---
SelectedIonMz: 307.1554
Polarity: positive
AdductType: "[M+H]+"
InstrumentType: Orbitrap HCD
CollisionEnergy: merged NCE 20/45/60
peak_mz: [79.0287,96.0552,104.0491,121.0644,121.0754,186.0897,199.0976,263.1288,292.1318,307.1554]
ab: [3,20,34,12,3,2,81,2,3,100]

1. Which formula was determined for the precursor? C18H19N4O+
2. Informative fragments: 121.0644 = methoxybenzyl
3. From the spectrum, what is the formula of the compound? C18H18N4O
4. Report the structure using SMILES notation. COc1ccc(Cc2c(N)nc(-c3ccccc3)nc2N)cc1
